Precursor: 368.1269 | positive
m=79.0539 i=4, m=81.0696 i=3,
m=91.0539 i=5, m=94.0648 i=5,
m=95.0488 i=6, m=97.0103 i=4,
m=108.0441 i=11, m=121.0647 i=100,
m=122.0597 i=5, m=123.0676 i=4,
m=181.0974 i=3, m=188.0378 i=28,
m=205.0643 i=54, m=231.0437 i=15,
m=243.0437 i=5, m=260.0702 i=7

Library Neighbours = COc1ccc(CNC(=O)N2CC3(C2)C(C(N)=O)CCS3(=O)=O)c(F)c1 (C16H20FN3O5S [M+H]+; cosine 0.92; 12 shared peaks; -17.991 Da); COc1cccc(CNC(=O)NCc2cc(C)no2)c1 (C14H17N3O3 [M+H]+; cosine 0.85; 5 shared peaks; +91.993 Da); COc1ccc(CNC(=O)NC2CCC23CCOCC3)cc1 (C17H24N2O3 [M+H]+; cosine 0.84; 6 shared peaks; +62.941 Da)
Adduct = [M+H]+
Formula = C16H21N3O5S
Fragments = 260.0702 C9H14N3O4S+, 231.0437 C8H11N2O4S+, 205.0643 C7H13N2O3S+, 188.0378 C7H10NO3S+, 122.0597 C7H8NO+, 121.0647 C8H9O+, 108.0441 C6H6NO+, 95.0488 C6H7O+
Rdbe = 8
Groups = amide, sulfone, methoxy, urea, benzene ring
Smiles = COc1ccc(CNC(=O)N2CC3(C2)C(C(N)=O)CCS3(=O)=O)cc1
Instrument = Orbitrap ID-X
Collision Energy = stepped or merged NCE 15/20/60
